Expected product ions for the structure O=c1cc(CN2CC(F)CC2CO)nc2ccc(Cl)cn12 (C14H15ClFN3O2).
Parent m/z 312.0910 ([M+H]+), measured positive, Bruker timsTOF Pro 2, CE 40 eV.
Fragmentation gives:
102.072 4
111.995 5
118.066 3
132.082 12
139.006 8
153.022 2
156.082 3
165.022 55
167.037 4
181.017 6
184.077 3
191.028 2
193.017 100
